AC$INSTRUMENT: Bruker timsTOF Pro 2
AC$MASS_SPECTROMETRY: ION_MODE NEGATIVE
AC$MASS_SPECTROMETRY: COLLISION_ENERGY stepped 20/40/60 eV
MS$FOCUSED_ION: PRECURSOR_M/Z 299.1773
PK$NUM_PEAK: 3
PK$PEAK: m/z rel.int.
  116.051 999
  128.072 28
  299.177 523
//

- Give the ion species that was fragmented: [M-H]-
- What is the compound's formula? C18H24N2O2
- Proposed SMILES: CCC(O)CCNC(=O)c1cc2ccccc2n1CC1CC1
